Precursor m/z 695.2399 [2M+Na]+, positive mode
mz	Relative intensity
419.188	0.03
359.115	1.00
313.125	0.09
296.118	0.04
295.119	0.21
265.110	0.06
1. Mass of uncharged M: 336.1256
2. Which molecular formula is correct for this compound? C15H20N4O3S
3. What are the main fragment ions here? 359.115 C15H20N4NaO3S+
4. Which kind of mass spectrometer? Bruker timsTOF Pro 2
5. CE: 40 eV
6. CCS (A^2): 245.6
